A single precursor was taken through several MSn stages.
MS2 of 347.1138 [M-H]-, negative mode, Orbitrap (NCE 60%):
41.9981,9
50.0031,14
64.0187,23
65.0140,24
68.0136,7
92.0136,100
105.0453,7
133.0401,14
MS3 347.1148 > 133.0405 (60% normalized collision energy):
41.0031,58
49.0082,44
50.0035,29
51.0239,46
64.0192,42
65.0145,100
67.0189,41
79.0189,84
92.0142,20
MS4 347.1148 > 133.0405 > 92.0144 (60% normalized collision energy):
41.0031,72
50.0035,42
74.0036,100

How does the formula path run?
C19H15N4O3- -(C12H10N2O2)-> C7H5N2O- -(C2H3N)-> C5H2NO-
Q: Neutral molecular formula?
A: C19H16N4O3
Q: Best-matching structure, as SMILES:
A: Cc1nc(-c2cccc(NC(=O)c3cc(-c4ccco4)[nH]n3)c2)oc1C
